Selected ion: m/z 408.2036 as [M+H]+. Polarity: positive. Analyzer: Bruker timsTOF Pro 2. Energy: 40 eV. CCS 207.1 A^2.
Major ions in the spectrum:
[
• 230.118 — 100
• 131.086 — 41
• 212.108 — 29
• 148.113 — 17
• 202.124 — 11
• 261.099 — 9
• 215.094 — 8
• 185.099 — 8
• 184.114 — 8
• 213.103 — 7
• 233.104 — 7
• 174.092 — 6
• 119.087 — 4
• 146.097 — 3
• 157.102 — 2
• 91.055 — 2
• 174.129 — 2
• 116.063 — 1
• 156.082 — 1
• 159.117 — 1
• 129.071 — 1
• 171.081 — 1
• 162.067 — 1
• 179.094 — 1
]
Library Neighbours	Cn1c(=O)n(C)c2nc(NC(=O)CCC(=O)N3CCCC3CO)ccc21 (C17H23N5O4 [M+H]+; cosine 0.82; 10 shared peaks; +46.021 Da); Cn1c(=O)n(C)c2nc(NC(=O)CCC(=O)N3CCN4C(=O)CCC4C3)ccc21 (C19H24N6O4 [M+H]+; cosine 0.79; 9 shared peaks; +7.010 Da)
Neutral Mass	407.1957
Formula	C22H25N5O3
Precursor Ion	C22H26N5O3+
Smiles	Cc1cccc2c1CN(C(=O)CCC(=O)Nc1ccc3c(n1)n(C)c(=O)n3C)CC2
